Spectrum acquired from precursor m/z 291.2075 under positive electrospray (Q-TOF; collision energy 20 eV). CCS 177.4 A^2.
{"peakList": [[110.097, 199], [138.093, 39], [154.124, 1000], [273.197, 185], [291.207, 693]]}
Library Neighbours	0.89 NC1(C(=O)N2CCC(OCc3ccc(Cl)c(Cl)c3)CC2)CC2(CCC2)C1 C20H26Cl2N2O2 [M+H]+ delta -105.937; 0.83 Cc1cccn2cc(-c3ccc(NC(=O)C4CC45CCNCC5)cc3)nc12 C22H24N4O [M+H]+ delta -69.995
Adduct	[M+H]+
Formula	C17H26N2O2
Fragments	273.197 C17H25N2O+; 154.124 C9H16NO+; 138.093 C8H12NO+; 110.097 C7H12N+
Smiles	CCc1ccc(O)c(NC(=O)CC(C)C2CCCNC2)c1
